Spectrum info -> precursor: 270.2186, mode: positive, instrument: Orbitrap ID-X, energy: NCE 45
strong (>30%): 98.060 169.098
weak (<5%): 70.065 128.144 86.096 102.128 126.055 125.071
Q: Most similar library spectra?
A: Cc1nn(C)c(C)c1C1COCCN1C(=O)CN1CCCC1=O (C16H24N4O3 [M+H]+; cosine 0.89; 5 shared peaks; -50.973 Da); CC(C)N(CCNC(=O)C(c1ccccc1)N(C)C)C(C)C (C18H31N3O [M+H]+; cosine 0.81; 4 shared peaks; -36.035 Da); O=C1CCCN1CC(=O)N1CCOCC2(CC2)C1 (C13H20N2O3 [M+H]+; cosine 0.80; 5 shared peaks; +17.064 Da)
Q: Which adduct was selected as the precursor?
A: [M+H]+
Q: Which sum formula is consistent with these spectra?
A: C14H27N3O2
Q: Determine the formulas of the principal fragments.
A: 169.098 C8H13N2O2+, 128.144 C8H18N+, 98.060 C5H8NO+, 86.096 C5H12N+, 70.065 C4H8N+
Q: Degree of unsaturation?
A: 3
Q: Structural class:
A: Amino acids, peptides, and analogues
Q: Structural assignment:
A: CC(C)N(CCNC(=O)CN1CCCC1=O)C(C)C
Q: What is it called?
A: pramiracetam
